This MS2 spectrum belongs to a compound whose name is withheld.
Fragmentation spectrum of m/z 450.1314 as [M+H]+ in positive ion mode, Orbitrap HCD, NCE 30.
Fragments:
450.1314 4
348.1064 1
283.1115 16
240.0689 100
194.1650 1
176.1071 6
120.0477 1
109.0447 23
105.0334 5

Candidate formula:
C21H24FN3O3S2
Output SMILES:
c1cc(S(=O)(=O)N(CC)CC)ccc1C(=O)N1CCN=C1SCc1cccc(F)c1
